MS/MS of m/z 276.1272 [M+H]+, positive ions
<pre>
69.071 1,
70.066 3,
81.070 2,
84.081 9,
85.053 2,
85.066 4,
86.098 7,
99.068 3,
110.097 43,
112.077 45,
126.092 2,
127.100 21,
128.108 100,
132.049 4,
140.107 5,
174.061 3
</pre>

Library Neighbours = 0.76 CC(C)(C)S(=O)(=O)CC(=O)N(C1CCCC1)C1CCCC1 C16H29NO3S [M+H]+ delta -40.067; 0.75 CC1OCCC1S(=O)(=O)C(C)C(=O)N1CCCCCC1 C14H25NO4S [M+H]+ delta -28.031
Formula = C12H21NO4S
Diagnostic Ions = 84.081 = tetrahydropyridinium (piperidine type)
Rdbe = 3
Smiles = O=C(CS(=O)(=O)C1CCOCC1)N1CCCCC1
Name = 2-(oxane-4-sulfonyl)-1-(piperidin-1-yl)ethan-1-one
Instrument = Bruker timsTOF Pro 2
Collision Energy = 40 eV
Ccs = 160.3
